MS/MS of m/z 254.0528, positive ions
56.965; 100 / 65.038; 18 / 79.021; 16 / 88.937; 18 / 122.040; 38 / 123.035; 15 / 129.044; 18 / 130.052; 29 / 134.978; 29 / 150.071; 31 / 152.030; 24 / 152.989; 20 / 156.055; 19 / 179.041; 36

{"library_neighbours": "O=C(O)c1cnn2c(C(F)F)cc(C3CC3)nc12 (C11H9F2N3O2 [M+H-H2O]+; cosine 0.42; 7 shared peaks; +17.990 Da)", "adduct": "[M+H-H2O]+", "candidate_formulas": "C9H13N5OS2 (-0.2 ppm), C16H11ClFN (-1.2 ppm), C11H8F3N3O2 (-2.9 ppm); 16 CHNOPSFCl formulas within 5 ppm", "formula": "C11H8F3N3O2", "rdbe": "8", "smiles": "O=C(O)c1cnn2c(C(F)(F)F)cc(C3CC3)nc12", "instrument": "Orbitrap ID-X", "collision_energy": "NCE 60"}
